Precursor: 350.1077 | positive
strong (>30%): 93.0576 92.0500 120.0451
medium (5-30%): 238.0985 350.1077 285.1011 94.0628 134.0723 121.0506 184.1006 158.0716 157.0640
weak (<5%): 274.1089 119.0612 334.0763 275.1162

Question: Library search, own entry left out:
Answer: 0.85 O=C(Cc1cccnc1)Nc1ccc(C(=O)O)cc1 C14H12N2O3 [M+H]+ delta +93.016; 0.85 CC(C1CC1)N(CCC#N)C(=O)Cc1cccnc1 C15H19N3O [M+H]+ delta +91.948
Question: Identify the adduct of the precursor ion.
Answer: [M+H]+
Question: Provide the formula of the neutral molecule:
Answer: C18H15N5OS
Question: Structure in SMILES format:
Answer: CSc1nn(-c2ccccc2)c(NC(=O)c2ccnc(C)c2)c1C#N
Question: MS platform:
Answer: Bruker timsTOF Pro 2
Question: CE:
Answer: 40 eV
Question: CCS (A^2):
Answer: 185.5
